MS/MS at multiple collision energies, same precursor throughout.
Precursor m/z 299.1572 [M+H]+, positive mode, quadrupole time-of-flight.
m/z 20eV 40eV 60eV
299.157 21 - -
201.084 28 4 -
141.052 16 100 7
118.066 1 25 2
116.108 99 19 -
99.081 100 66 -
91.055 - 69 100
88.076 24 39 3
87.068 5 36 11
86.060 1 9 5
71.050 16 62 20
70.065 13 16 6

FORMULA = C15H20F2N2O2
SMILES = c1ccccc1C(NC(=O)NC1CC1(C)OCC)C(F)F
